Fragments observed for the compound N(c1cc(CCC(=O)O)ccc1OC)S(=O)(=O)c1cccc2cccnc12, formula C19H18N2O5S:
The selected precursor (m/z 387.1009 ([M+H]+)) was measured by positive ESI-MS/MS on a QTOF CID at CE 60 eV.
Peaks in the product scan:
m_z=79.055 height=2.0 label=C6H7+
m_z=106.066 height=18.5 label=C7H8N+
m_z=107.050 height=2.4 label=C7H7O+
m_z=121.053 height=14.3 label=C7H7NO+
m_z=128.050 height=2.7 label=C9H6N+
m_z=134.061 height=100.0 label=C8H8NO+
m_z=136.076 height=38.6 label=C8H10NO+
m_z=150.092 height=6.7 label=C9H12NO+
m_z=152.071 height=5.2 label=C8H10NO2+
m_z=162.056 height=3.1 label=C9H8NO2+
m_z=180.066 height=47.9 label=C9H10NO3+
m_z=195.089 height=4.4
m_z=232.100 height=2.8
